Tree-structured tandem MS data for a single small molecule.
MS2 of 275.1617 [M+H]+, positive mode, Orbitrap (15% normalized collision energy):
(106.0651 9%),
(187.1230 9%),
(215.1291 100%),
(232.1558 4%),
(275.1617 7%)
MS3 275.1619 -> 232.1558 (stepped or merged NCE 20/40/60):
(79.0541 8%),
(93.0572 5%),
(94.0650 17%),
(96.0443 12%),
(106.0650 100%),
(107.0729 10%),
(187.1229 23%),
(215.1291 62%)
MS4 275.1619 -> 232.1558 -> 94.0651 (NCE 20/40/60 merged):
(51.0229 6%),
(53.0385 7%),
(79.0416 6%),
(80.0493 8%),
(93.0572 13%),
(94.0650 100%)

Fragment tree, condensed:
C13H19N6O+ -(CHNO)-> C12H18N5+ -(C6H10N4)-> C6H8N+
Question: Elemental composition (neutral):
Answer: C13H18N6O
Question: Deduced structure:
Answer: CC(C)(NC(N)=O)c1cn(CCc2cccnc2)nn1
